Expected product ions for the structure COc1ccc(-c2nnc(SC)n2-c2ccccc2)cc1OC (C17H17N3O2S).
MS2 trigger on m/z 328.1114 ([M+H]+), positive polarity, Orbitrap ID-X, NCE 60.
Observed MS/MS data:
[
117.0441, int 6
118.0520, int 12
148.0385, int 6
150.0367, int 14
163.0622, int 7
180.0111, int 4
195.0342, int 5
218.0919, int 13
224.0702, int 9
240.1014, int 9
254.0741, int 9 = C14H12N3S+
267.0814, int 5
283.0768, int 5
284.0852, int 17 = C15H14N3OS+
298.0643, int 6 = C15H12N3O2S+
312.0800, int 100 = C16H14N3O2S+
]
